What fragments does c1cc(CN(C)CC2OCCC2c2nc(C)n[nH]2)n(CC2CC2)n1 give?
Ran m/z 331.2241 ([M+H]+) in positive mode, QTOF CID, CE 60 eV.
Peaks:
{81.046, 100} C4H5N2+
{107.062, 71} C6H7N2+
{124.088, 38} C6H10N3+
{166.099, 32} C8H12N3O+
{80.051, 29} C5H6N+
{119.061, 21} C7H7N2+
{93.058, 20} C6H7N+
{95.061, 18} C5H7N2+
CCS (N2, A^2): 175.1
